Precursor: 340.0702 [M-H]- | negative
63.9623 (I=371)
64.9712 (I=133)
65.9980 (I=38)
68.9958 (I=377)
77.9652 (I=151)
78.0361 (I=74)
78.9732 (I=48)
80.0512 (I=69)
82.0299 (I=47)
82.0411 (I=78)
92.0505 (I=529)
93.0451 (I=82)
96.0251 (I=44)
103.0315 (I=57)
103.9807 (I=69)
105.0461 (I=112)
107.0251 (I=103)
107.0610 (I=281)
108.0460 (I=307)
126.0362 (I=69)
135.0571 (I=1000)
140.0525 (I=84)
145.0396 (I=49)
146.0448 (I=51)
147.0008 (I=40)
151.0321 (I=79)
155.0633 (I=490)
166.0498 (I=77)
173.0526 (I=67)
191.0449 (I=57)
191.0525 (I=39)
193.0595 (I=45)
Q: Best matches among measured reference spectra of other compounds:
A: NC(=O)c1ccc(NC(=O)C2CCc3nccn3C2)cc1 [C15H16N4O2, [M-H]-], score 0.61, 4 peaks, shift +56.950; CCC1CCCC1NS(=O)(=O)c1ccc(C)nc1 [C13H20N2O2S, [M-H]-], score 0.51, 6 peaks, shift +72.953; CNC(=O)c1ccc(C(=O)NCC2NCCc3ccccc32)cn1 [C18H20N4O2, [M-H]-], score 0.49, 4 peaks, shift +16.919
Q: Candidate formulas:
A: C12H18ClF2N3O2S (-0.5 ppm), C10H14F3N5O3S (+1.6 ppm), C15H17ClFN3OS (+2.9 ppm), C11H16FNO10 (+4.8 ppm); 90 CHNOPSFCl formulas within 10 ppm
Q: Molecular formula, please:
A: C10H14F3N5O3S
Q: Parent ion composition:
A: C10H13F3N5O3S-
Q: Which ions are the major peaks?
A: 108.0460 C6H6NO-; 107.0610 C6H7N2-; 105.0461 C6H5N2-; 92.0505 C6H6N-; 77.9652 NO2S-; 68.9958 CF3-; 64.9712 HO2S-; 63.9623 O2S-
Q: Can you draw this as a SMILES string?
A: c1nnn(C)c1S(=O)(=O)NC1CCCN(CC(F)(F)F)C1=O
Q: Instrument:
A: Bruker timsTOF Pro 2
Q: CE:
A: 60 eV
Q: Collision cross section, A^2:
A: 166.5
